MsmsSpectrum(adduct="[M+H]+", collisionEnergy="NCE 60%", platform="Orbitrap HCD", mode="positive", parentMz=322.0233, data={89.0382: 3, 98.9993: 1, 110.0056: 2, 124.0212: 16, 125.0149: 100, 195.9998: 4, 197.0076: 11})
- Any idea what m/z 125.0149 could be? C7H6Cl+
- The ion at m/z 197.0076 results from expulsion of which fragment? C7H6Cl
- Formula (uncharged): C14H12ClN3S2
- Degree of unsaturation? 10
- Which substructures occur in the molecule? thioether, benzene ring, thiophene, aryl chloride
- Report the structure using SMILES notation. Cn1c(SCc2ccccc2Cl)nnc1-c1cccs1
